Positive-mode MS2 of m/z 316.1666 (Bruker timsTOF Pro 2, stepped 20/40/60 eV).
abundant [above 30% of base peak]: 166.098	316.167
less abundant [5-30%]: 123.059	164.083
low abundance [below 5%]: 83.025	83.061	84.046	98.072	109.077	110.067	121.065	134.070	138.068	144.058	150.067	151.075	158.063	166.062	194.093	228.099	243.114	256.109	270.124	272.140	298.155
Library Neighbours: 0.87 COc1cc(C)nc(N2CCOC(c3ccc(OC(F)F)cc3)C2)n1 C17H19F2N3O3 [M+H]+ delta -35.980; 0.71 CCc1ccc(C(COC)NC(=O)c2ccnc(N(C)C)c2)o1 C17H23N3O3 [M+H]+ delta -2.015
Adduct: [M+H]+
Candidate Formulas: C14H22FN3O4 (-0.4 ppm), C8H23FN7O3P (+2.9 ppm), C17H21N3O3 (+3.3 ppm), C15H23F2N3S (+4.0 ppm), C17H24ClF2N (+8.9 ppm); 33 CHNOPSFCl formulas within 10 ppm
Formula: C17H21N3O3
Smiles: COc1cccc(C2CN(c3nc(C)cc(OC)n3)CCO2)c1
